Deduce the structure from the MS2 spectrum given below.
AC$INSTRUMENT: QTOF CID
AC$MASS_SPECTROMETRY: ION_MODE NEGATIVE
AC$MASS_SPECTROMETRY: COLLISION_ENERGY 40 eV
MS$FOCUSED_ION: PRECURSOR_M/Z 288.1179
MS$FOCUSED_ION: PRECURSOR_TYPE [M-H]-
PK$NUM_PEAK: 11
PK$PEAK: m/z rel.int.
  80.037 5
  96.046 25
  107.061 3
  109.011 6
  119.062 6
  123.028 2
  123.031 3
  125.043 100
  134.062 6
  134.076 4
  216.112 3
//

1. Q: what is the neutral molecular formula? C15H19N3OS
2. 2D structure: CC(Cc1cccs1)C(=O)NC1CCc2nccn2C1
